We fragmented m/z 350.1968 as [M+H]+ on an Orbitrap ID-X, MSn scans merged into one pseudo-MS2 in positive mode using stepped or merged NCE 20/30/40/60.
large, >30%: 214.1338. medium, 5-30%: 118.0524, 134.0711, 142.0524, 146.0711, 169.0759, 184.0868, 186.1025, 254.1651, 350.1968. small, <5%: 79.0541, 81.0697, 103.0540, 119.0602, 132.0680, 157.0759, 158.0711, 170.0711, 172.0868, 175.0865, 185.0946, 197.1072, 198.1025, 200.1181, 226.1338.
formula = C20H23N5O
fragments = 214.1338 C13H16N3+; 186.1025 C11H12N3+; 184.0868 C11H10N3+; 146.0711 C8H8N3+; 118.0524 C7H6N2+
smiles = c1ccc2[nH]c(N3CCC(COc4ccc(C5CC5)nn4)CC3)nc2c1
